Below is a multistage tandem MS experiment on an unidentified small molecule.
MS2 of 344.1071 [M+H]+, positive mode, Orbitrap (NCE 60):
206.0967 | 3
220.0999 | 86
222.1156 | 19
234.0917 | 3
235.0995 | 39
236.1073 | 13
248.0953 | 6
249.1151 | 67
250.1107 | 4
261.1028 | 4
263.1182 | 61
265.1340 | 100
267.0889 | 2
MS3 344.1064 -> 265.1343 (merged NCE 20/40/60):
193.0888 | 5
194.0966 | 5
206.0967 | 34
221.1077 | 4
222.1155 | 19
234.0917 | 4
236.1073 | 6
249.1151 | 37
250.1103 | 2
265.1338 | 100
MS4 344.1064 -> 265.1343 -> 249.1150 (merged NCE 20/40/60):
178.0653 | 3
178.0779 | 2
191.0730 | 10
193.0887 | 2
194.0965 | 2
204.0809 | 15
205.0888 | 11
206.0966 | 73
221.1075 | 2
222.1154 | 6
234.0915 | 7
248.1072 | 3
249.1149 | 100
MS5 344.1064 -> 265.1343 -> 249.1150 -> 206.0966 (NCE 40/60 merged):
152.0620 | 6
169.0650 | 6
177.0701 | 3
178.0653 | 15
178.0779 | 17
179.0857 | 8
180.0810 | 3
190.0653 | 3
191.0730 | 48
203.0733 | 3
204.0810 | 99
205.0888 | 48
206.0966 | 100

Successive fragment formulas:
C17H18N3O3S+ -(HNO2S)-> C17H17N2O+ -(H2N)-> C17H15NO+ -(C2H3O)-> C15H12N+
Formula: C17H17N3O3S
Smiles: COc1ccc2c(-c3ccc(CNS(N)(=O)=O)cc3)ccnc2c1
Name: Enpp-1-IN-1
